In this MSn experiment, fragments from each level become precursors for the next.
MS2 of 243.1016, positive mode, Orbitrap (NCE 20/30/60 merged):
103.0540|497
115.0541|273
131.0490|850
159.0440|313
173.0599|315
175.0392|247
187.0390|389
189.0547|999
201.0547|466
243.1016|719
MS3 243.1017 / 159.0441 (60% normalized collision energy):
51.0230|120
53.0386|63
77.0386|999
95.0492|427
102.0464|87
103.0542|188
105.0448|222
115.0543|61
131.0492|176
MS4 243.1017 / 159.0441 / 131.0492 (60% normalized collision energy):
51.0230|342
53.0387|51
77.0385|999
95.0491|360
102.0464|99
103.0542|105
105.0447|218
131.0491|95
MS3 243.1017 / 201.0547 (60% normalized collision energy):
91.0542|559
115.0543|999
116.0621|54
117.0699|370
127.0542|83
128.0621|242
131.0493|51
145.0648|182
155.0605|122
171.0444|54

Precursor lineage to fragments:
C15H15O3+, minus C5H8O gives C10H7O2+, minus CO gives C9H7O+
C15H15O3+, minus C3H6 gives C12H9O3+
Adduct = [M+H-H2O]+
Formula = C15H16O4
Class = Phenylpropanoids and polyketides > Coumarins and derivatives
Smiles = C=C(C)C(O)Cc1c(OC)ccc2ccc(=O)oc12
Name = Auraptenol
Main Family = Rutaceae
